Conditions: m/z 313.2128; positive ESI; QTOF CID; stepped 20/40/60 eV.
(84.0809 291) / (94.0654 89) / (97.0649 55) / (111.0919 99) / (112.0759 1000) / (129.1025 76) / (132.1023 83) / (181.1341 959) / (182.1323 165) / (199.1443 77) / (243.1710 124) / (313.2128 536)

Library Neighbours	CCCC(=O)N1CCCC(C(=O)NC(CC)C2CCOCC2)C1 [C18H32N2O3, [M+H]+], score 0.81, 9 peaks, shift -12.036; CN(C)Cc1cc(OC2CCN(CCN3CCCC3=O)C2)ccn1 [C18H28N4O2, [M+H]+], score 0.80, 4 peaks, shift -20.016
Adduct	[M+H]+
Formula	C16H28N2O4
Fragments	243.1710 C12H23N2O3+; 182.1323 C11H18O2+; 181.1341 C10H17N2O+; 112.0759 C6H10NO+; 84.0809 C5H10N+
Smiles	CCC(C)(CC(=O)O)NC(=O)C1CCN(C(=O)C(C)C)CC1
